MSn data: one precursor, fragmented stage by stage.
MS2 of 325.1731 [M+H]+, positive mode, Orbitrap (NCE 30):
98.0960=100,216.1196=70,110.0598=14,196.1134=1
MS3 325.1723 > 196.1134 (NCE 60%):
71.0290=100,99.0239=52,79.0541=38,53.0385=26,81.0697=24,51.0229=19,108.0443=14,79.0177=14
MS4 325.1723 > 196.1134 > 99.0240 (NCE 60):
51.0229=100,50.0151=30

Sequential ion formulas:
C17H23F2N2O2+ -(C6H8FNO)-> C11H15FNO+ -(C6H11N)-> C5H4FO+
{"formula": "C17H22F2N2O2", "smiles": "C1(COc2ccncc2C)CCN(C(=O)C2CC(F)(F)C2)CC1"}
